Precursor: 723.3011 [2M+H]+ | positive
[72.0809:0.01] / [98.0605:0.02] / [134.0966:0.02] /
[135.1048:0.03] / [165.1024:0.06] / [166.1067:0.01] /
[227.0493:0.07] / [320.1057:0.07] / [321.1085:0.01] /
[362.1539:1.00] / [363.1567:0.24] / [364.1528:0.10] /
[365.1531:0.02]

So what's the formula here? C18H23N3O3S
Annotate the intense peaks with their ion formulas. 165.1024 C9H13N2O+
SMILES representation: CC(C)c1ccc(NS(=O)(=O)c2c[nH]c(C(=O)N3CCCC3)c2)cc1
Common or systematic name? N-[4-(propan-2-yl)phenyl]-5-(pyrrolidine-1-carbonyl)-1H-pyrrole-3-sulfonamide
Instrument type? Bruker timsTOF Pro 2
Collision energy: 40 eV
Collision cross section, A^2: 263.1
